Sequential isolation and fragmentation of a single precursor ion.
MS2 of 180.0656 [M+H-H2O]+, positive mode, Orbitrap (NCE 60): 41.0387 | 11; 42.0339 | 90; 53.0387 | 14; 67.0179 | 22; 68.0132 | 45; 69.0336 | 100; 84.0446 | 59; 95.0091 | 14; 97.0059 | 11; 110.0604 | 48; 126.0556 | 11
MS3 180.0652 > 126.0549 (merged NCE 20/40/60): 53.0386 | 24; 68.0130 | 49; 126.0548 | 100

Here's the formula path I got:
C9H10NO3+ -(C3H2O)-> C6H8NO2+
formula: C9H11NO4
smiles: Cc1cc(O)cc(=O)n1C(C)C(=O)O
